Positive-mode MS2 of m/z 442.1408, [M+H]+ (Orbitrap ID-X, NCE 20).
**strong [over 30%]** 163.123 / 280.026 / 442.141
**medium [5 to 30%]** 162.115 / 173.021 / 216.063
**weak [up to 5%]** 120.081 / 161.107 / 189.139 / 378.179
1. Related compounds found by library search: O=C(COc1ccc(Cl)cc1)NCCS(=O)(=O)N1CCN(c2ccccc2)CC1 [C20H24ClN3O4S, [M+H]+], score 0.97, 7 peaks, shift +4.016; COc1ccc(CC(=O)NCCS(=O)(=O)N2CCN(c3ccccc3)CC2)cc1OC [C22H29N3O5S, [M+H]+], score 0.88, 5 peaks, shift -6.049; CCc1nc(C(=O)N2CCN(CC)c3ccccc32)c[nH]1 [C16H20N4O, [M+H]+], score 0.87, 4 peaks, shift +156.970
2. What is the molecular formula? C20H22F3N3O3S
3. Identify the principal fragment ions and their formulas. 280.026 C10H9F3NO3S+; 216.063 C10H9F3NO+; 163.123 C10H15N2+
4. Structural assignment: O=C(NCCS(=O)(=O)N1CCN(c2ccccc2)CC1)c1ccccc1C(F)(F)F
